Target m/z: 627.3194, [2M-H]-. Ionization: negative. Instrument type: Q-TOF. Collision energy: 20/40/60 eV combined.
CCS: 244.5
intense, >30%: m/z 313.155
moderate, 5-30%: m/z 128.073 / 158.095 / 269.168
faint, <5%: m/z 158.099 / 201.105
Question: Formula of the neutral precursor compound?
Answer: C18H22N2O3
Question: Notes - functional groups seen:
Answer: carboxylic acid; amide; benzene ring; indole; piperidine
Question: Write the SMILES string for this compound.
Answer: Cn1cc(CCC(=O)N2CCCC(C(=O)O)C2)c2ccccc21
